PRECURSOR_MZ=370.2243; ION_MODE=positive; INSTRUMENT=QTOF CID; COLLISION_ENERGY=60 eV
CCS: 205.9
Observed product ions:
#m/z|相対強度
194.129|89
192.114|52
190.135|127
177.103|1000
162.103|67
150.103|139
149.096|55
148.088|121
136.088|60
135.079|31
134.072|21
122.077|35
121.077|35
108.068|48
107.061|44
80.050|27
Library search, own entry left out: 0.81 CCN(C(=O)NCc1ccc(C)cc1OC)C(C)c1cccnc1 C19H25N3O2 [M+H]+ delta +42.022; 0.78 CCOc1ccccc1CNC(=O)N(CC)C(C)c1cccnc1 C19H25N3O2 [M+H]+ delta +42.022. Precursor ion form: [M+H]+. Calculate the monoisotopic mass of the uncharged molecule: 369.2165. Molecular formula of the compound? C20H27N5O2. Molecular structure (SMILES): CN(C(=O)c1cc(C2CCCCC2)n[nH]1)c1ccc(N2CCOCC2)nc1. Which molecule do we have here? 3-cyclohexyl-N-methyl-N-[6-(morpholin-4-yl)pyridin-3-yl]-1H-pyrazole-5-carboxamide.
